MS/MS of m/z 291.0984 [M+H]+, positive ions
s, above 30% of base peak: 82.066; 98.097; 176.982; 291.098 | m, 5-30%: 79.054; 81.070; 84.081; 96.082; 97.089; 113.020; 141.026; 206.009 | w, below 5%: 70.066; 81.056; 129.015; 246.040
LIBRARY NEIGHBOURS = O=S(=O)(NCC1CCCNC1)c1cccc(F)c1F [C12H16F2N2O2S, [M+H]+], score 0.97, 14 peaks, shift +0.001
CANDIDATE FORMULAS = C12H16F2N2O2S (+3.7 ppm), C8H16F2N2O7 (-4.9 ppm), C12H11FN6O2 (-5.6 ppm); 45 CHNOPSFCl formulas within 10 ppm
FORMULA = C12H16F2N2O2S
FRAGMENTS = 176.982 C6H3F2O2S+, 98.097 C6H12N+, 82.066 C5H8N+
DIAGNOSTIC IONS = 84.081 = tetrahydropyridinium (piperidine type)
RDBE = 5
GROUPS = secondary amine, sulfonamide, benzene ring, piperidine, aryl fluoride
SMILES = O=S(=O)(NCC1CCCNC1)c1cc(F)ccc1F
NAME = 2,5-difluoro-N-[(piperidin-3-yl)methyl]benzene-1-sulfonamide
INSTRUMENT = Bruker timsTOF Pro 2
COLLISION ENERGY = 40 eV
CCS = 161.8
